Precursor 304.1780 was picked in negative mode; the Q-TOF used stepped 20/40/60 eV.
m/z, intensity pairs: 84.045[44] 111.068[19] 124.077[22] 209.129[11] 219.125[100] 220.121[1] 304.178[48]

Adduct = [M-H]-
Neutral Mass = 305.1852
Precursor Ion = C15H22N5O2-
Fragments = 219.125 C11H15N4O-; 209.129 C11H17N2O2-; 124.077 C7H10NO-; 111.068 C4H7N4-; 84.045 C4H6NO-
Formula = C15H23N5O2
Rdbe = 7
Groups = amide, lactam
Smiles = Cc1n[nH]c(CNC(=O)C2CCCCC2N2CCCC2=O)n1
